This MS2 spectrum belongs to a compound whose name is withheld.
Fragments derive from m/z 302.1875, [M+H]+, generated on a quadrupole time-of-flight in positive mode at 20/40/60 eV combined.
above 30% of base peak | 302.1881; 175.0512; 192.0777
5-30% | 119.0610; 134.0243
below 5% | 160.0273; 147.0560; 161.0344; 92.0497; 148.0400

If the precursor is [M+H]+, then M = 302.1875 - 1.0073 = 301.1802 Da.
17 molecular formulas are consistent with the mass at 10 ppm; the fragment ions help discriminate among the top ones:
C12H26F3N3S +0.9 ppm, 79%
C10H23N9S +1.7 ppm, 90%
C17H23N3O2 +4.0 ppm, 99%
Looks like C17H23N3O2 is the answer: fragments fit, +4.0 ppm, RDBE 8.
Subformula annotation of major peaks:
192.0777 C9H10N3O2+, loss of C8H14
175.0512 C9H7N2O2+, loss of C8H17N
160.0273 C8H4N2O2+, loss of C9H20N
147.0560 C8H7N2O+, loss of C9H17NO
134.0243 C7H4NO2+, loss of C10H20N2
119.0610 C7H7N2+, loss of C10H17NO2
Bond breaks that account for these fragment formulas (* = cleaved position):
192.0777 *NC(=O)c1occc1-c1cnn(C)c1
175.0512 *C(=O)c1occc1-c1cnn(C)c1
160.0273 *C(=O)c1occc1-c1cnn(*)c1
147.0560 *c1occc1-c1cnn(C)c1
What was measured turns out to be Cn1cc(-c2ccoc2C(=O)NC2CCCCC2(C)C)cn1, i.e. C17H23N3O2.
